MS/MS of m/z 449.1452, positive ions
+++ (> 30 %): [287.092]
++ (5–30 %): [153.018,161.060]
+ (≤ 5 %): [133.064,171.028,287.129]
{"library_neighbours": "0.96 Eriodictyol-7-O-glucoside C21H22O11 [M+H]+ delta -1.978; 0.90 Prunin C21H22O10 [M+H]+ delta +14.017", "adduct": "[M+H]+", "formula": "C22H24O10", "precursor_ion": "C22H25O10+", "neutral_losses": "C6H10O5 (an anhydrohexose) to 287.092", "np_class": "Shikimates and Phenylpropanoids; Flavonoids", "smiles": "COc1ccc(C2CC(=O)c3c(O)cc(OC4OC(CO)C(O)C(O)C4O)cc3O2)cc1", "name": "Isosakuranin", "instrument": "Orbitrap ID-X", "collision_energy": "stepped or merged NCE 15/20/60"}
